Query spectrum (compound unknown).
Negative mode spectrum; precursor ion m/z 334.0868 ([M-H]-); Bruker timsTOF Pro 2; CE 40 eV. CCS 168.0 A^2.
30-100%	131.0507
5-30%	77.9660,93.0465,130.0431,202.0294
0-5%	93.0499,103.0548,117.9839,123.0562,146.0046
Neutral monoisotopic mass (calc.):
335.0940
Which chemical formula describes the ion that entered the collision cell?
C15H16N3O4S-
Which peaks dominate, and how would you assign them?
202.0294 C6H8N3O3S-, 131.0507 C9H7O-, 130.0431 C4H8N3S-, 93.0465 C5H5N2-, 77.9660 NO2S-
Ion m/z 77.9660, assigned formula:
NO2S-
Lost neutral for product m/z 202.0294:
C9H8O
Q: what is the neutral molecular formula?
C15H17N3O4S
How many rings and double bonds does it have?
9
What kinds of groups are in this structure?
phenol, sulfonamide, benzene ring, pyrazole
Putative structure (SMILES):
n1cc(S(=O)(=O)NC2CCc3c(O)cccc32)c2n1CCCO2
